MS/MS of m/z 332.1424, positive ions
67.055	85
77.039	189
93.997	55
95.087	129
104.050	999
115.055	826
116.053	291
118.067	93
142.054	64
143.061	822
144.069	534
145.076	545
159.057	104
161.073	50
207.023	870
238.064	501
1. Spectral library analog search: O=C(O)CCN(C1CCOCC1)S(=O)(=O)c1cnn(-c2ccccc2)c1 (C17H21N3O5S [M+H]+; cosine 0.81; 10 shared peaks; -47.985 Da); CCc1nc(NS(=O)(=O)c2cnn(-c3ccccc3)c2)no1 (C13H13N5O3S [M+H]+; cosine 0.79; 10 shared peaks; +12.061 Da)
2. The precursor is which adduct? [M+H]+
3. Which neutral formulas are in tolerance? C17H21N3O2S (-1.0 ppm), C9H23ClFN7OS (-1.8 ppm), C14H23Cl2N5 (+6.3 ppm), C12H27FNO4PS (-9.4 ppm); 54 CHNOPSFCl formulas within 10 ppm
4. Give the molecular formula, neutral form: C17H21N3O2S
5. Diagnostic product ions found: 77.039 = phenyl
6. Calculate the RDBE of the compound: 9
7. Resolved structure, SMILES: CN(C(C1CC1)C1CC1)S(=O)(=O)c1cnn(-c2ccccc2)c1
8. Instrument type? Bruker timsTOF Pro 2
9. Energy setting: 40 eV
10. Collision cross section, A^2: 181.3
